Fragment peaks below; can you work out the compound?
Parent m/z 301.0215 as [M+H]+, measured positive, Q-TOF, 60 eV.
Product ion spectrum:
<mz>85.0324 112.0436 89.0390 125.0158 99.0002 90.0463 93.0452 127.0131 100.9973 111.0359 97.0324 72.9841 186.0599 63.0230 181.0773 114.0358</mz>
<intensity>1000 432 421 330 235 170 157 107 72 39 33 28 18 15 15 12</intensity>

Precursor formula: C12H11ClFN2O2S+
Label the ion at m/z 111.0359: C5H4FN2+
Identify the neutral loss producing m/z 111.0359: C7H7ClO2S
Formula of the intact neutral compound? C12H10ClFN2O2S
Proper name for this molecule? 2-chloro-N-(3-fluoropyridin-4-yl)-5-methylbenzene-1-sulfonamide
Structure, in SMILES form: Cc1ccc(Cl)c(S(=O)(=O)Nc2ccncc2F)c1
